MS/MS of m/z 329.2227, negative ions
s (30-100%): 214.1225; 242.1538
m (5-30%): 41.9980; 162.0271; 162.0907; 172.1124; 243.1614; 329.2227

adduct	[M-H]-
neutral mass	330.2307
candidate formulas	C10H28F2N8O2 (-1.1 ppm), C15H30F4N2O (+1.7 ppm), C20H30N2O2 (-2.3 ppm), C13H27FN8O (+2.4 ppm), C13H30N8S (-4.4 ppm); 6 CHNOPSFCl formulas within 5 ppm
formula	C20H30N2O2
fragments	243.1614 C16H21NO-, 242.1538 C16H20NO-, 214.1225 C14H16NO-, 172.1124 C12H14N-, 41.9980 CNO-
groups	amide, benzene ring
smiles	CC(C)NC(=O)C1(c2ccc(NC(=O)C(C)C)cc2)CCCCC1
instrument	Orbitrap ID-X
collision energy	NCE 60
